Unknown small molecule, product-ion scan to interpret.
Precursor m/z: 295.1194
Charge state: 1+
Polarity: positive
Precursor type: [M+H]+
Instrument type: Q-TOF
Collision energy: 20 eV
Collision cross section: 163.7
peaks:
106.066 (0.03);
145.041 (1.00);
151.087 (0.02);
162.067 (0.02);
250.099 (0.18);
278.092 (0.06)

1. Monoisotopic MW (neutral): 294.1117
2. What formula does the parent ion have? C16H15N4O2+
3. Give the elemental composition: C16H14N4O2
4. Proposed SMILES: NC(=O)Cc1ccc(NC(=O)c2n[nH]c3ccccc23)cc1
